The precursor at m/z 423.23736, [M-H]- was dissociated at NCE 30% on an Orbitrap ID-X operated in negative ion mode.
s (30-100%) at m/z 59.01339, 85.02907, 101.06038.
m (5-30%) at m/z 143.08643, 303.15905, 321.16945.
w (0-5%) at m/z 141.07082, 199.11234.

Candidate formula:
C23H36O7
Structure, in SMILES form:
CCC(C)C(=O)OC1CC(O)C=C2C=CC(C)C(CCC(O)CC(O)CC(=O)O)C21
Chemical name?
pravastatin
Family-level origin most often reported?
Trichocomaceae
